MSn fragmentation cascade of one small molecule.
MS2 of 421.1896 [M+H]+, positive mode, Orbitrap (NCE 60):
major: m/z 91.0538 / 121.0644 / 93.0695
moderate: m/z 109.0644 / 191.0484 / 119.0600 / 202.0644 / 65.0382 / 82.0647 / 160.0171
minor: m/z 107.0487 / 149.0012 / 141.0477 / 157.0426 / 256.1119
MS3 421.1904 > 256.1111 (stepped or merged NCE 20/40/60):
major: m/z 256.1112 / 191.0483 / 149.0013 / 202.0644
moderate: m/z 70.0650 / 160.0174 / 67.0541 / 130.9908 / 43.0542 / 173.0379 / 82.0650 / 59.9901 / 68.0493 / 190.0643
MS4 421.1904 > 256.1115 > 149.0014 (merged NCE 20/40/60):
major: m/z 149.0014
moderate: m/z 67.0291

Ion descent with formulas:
C20H29N4O4S+ -(C9H11NO2)-> C11H18N3O2S+
Q: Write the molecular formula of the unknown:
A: C20H28N4O4S
Q: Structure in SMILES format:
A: C1(C(=O)NCc2ccccc2OC)CCN(S(=O)(=O)c2cn(C(C)C)cn2)CC1
Q: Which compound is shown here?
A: N-[(2-METHOXYPHENYL)METHYL]-1-{[1-(PROPAN-2-YL)-1H-IMIDAZOL-4-YL]SULFONYL}PIPERIDINE-4-CARBOXAMIDE
